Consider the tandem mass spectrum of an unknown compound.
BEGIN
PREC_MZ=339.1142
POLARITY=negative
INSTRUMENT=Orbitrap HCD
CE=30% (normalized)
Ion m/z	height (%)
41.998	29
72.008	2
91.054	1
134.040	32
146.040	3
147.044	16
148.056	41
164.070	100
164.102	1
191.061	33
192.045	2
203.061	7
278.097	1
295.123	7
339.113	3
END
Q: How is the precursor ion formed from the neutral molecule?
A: [M-H]-
Q: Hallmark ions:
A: 41.998 = cyanate
Q: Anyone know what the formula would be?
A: C19H17FN2O3
Q: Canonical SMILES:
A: O=C(Cn1ccc2ccc(F)cc21)NC(Cc1ccccc1)C(=O)O
